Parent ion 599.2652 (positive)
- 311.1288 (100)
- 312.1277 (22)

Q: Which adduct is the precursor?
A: [2M+Na]+
Q: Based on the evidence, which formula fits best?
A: C15H17FN4O
Q: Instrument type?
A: Bruker timsTOF Pro 2
Q: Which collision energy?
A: 40 eV
Q: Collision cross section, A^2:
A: 261.1
